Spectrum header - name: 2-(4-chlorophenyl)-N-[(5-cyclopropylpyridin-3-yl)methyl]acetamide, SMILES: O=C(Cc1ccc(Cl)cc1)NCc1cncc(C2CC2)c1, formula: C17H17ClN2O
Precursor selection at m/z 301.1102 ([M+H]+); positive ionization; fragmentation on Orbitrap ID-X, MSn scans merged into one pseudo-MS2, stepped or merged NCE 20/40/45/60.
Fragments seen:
301.1096 100 C17H18ClN2O+
149.1071 43 C9H13N2+
132.0806 41 C9H10N+
117.0571 38 C8H7N+
125.0150 22 C7H6Cl+
89.0384 17 C7H5+
105.0697 16
90.0463 12 C7H6+
77.0384 12 C6H5+
133.0883 10 C9H11N+
79.0540 9 C6H7+
147.0914 8 C9H11N2+
130.0650 7 C9H8N+
54.0338 6 C3H4N+
131.0728 6 C9H9N+
95.0490 5
103.0541 5 C8H7+
51.0229 5
